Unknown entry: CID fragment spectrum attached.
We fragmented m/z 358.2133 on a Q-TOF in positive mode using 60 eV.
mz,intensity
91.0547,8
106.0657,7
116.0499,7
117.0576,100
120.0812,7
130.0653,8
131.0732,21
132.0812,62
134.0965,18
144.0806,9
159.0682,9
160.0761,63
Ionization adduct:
[M+H]+
What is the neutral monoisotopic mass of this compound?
357.2052
Which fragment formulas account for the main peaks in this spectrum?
160.0761 C10H10NO+; 159.0682 C10H9NO+; 144.0806 C10H10N+; 134.0965 C9H12N+; 132.0812 C9H10N+; 131.0732 C9H9N+; 117.0576 C8H7N+; 91.0547 C7H7+
Peak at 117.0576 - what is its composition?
C8H7N+
Determine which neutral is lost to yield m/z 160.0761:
C10H18N2O2
Identify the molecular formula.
C20H27N3O3
Annotated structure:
n1c(C)ccc(C(=O)N2CCC(C3CCC(C(N)=O)O3)CC2)c1C1CC1
